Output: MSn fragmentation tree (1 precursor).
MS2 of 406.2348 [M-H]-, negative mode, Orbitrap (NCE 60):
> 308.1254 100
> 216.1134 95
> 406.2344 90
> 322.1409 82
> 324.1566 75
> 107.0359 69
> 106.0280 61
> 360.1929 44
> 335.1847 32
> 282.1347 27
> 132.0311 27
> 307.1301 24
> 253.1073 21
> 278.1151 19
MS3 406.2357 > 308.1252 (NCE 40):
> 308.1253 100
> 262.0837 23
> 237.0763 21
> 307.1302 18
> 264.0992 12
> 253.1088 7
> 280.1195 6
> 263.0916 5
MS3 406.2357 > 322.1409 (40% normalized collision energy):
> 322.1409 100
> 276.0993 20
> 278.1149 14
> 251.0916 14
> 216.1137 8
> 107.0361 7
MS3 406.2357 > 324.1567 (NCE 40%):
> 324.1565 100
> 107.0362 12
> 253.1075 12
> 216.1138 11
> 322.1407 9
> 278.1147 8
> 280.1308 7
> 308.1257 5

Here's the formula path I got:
C22H28N7O- -(C7H14)-> C15H14N7O-
C22H28N7O- -(C6H12)-> C16H16N7O-
C22H28N7O- -(C6H10)-> C16H18N7O-
Top-ranked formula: C22H29N7O. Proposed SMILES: c1c(N2CCOCC2)ccc(Nc2nc(NC3CCCCC3)c3[nH]cnc3n2)c1C.
